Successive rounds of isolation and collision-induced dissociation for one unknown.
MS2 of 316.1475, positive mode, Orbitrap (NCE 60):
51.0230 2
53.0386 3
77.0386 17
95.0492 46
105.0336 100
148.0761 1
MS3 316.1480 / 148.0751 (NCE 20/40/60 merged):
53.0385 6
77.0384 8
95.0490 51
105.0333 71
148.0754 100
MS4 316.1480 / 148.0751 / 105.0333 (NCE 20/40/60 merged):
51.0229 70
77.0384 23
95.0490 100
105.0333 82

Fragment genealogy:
C17H22N3OS+, minus C8H12N2S gives C9H10NO+, minus C2H5N gives C7H5O+
Question: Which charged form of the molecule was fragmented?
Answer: [M+H]+
Question: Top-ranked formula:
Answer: C17H21N3OS
Question: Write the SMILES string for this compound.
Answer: CC(C)c1cnc(N2CCN(C(=O)c3ccccc3)CC2)s1
